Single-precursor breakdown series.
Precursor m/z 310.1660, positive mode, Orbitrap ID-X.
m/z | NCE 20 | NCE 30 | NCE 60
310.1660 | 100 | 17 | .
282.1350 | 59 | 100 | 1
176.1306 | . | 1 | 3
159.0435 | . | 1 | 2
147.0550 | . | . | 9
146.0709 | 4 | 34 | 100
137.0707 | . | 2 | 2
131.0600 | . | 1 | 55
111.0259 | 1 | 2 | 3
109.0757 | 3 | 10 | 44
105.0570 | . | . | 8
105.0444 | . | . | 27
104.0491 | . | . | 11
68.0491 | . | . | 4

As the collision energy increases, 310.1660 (C17H20N5O+) gives way to 146.0709 (C8H8N3+) as the dominant ion.
Adduct	[M+H]+
Fragments	282.1350 C15H16N5O+, 146.0709 C8H8N3+, 109.0757 C6H9N2+, 105.0444 C6H5N2+, 104.0491 C7H6N+
Formula	C17H19N5O
Smiles	Cc1nn(C)cc1Cc1nc(C2(c3ccncc3)CCC2)no1
